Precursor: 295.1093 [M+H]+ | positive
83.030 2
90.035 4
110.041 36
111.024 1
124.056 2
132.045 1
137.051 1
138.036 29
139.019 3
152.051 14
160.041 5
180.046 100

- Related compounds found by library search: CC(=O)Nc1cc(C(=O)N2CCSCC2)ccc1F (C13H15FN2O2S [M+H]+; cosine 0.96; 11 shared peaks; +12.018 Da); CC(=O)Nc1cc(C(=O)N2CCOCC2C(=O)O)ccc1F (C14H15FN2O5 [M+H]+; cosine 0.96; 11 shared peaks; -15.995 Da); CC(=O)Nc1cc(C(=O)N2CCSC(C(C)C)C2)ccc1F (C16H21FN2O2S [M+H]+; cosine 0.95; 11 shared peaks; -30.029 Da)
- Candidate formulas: C14H15FN2O4 (+1.5 ppm), C9H18F4N2O2S (-1.7 ppm), C11H19ClF4O2 (+3.6 ppm), C13H20ClFO4 (-4.7 ppm); 39 CHNOPSFCl formulas within 10 ppm
- Determine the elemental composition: C14H15FN2O4
- Identify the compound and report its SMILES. CC(=O)Nc1cc(C(=O)NCC2(C(=O)O)CC2)ccc1F
- MS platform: Bruker timsTOF Pro 2
- Energy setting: 40 eV
- CCS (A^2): 167.9
